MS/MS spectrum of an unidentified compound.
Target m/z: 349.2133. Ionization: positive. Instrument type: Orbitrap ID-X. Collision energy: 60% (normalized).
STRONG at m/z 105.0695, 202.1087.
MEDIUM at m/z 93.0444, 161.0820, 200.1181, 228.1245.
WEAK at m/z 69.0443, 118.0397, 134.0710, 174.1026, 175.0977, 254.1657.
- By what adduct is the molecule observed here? [M+H]+
- Neutral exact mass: 348.2062
- State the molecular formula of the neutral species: C20H24N6
- Identify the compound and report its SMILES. Cc1nc(N2CCN(CCc3ccccc3)CC2)cc(-n2cccn2)n1
